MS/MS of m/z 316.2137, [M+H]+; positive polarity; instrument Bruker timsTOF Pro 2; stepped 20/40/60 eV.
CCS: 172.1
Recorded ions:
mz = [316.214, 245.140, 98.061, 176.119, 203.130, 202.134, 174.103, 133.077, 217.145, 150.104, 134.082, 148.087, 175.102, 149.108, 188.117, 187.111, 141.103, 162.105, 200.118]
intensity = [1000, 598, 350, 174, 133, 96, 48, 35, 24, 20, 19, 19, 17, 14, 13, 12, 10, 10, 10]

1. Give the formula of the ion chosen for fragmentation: C17H26N5O+
2. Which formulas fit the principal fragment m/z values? 245.140 C13H17N4O+; 203.130 C11H15N4+; 202.134 C12H16N3+; 176.119 C10H14N3+; 98.061 C5H8NO+
3. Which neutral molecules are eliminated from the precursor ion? C4H9N (pyrrolidine) to 245.140
4. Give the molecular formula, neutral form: C17H25N5O
5. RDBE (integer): 8
6. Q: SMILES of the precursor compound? C1CN(C(=O)N2CCCC2)CCN1c1ncc2c(n1)CCCC2
